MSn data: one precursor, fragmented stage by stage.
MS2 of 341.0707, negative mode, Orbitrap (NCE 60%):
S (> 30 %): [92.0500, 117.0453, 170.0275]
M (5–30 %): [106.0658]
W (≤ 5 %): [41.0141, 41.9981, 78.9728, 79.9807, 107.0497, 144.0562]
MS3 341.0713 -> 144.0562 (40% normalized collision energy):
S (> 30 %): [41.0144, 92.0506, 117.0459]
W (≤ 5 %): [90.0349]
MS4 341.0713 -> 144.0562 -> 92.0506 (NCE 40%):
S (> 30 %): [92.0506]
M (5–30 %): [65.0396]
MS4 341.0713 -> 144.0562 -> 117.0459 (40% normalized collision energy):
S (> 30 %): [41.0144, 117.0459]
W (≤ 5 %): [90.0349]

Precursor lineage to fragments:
C16H13N4O3S- -(C8H7NO3S)-> C8H6N3- -(C2N2)-> C6H6N-
C16H13N4O3S- -(C8H7NO3S)-> C8H6N3- -(CHN)-> C7H5N2-
Name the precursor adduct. [M-H]-
Which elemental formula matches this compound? C16H14N4O3S
Assigned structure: Cc1ccc(S(=O)(=O)NC(=O)c2cnn(-c3ccccc3)n2)cc1
